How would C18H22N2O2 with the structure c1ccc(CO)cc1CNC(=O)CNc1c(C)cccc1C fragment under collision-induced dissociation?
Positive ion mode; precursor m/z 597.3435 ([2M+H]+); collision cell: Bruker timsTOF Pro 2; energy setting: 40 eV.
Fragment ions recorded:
121.065 <10>[C8H9O+] 236.142 <19> 253.172 <9>[C17H21N2+] 281.165 <15>[C18H21N2O+] 299.176 <100>[C18H23N2O2+]
Ion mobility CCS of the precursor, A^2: 227.8
